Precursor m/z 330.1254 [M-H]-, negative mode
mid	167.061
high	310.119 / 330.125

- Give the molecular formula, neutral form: C17H18FN3O3
- Assign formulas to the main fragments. 310.119 C17H16N3O3-; 167.061 C11H7N2-
- Suggested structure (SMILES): O=C(NCC1COCCO1)c1cccnc1Nc1ccccc1F
- Instrument: Bruker timsTOF Pro 2
- Which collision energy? 20 eV
- CCS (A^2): 178.5
